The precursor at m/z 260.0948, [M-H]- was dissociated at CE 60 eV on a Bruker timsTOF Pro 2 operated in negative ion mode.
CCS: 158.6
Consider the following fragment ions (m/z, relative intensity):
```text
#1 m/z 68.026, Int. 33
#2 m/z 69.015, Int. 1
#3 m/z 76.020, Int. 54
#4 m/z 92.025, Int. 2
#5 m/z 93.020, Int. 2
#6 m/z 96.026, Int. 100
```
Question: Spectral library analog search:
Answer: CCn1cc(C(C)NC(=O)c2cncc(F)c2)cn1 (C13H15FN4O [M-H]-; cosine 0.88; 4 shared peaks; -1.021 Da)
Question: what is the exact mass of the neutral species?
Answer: 261.1026
Question: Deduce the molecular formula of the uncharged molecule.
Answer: C12H12FN5O
Question: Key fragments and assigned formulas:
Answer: 96.026 C5H3FN-; 76.020 C5H2N-; 68.026 C2H2N3-
Question: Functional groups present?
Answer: amide; pyridine; aryl fluoride
Question: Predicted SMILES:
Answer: O=C(NC1CCCn2ncnc21)c1cncc(F)c1
